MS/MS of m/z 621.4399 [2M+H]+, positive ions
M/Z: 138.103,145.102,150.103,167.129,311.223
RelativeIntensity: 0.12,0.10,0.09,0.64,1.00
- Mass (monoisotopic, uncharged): 310.2157
- Chemical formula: C19H26N4
- Which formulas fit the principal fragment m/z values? 311.223 C19H27N4+, 167.129 C8H15N4+, 150.103 C8H12N3+, 145.102 C11H13+, 138.103 C7H12N3+
- What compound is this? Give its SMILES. c1ccc2c(c1)CCCCC2NCc1nnc2n1CCCCC2
- Instrument: Bruker timsTOF Pro 2
- CE: stepped 20/40/60 eV
- Collision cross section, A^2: 253.8
